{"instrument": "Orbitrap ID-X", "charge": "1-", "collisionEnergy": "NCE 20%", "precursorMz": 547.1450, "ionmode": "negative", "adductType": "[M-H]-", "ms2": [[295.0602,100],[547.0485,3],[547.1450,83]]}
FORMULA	C26H28O13
FRAGMENTS	295.0602 C17H11O5-
CLASS	Isoflavonoids
NP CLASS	Shikimates and Phenylpropanoids; Isoflavonoids
SMILES	C1(COC2OCC(O)C(O)C2O)OC(c2c(O)ccc3c(=O)c(-c4ccc(O)cc4)coc23)C(O)C(O)C1O
NAME	Puerarin 6''-O-xyloside
MAIN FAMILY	Fabaceae
